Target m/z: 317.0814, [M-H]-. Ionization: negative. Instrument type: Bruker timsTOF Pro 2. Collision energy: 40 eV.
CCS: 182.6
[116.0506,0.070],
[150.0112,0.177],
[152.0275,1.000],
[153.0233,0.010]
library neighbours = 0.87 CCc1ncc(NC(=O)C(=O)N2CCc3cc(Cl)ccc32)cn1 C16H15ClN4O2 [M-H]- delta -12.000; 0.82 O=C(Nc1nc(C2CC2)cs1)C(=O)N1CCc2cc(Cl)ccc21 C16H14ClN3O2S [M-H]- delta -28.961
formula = C15H15ClN4O2
precursor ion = C15H14ClN4O2-
fragments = 152.0275 C8H7ClN-; 150.0112 C8H5ClN-; 116.0506 C8H6N-
rdbe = 10
smiles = Cc1cc(NC(=O)C(=O)N2CCc3cc(Cl)ccc32)nn1C
